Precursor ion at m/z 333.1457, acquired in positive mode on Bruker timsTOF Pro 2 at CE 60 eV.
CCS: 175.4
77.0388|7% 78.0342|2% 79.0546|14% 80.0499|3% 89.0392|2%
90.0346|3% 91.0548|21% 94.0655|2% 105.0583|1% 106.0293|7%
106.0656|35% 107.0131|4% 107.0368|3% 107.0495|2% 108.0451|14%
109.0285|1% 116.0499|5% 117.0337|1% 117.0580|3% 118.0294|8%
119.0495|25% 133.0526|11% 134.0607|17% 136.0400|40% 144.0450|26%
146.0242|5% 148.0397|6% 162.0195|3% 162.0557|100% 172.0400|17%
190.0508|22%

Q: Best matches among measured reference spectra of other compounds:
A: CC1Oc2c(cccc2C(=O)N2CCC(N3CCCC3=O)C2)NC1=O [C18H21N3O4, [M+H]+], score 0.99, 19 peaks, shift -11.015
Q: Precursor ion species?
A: [M+H]+
Q: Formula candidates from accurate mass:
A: C18H24N2S2 (+1.0 ppm), C17H20N2O5 (+3.6 ppm), C22H20O3 (-8.5 ppm); 58 CHNOPSFCl formulas within 10 ppm
Q: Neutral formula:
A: C17H20N2O5
Q: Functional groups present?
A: carboxylic acid; amide; lactam; benzene ring; piperidine
Q: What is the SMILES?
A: CC1Oc2c(cccc2C(=O)N2CCCC(C)(C(=O)O)C2)NC1=O
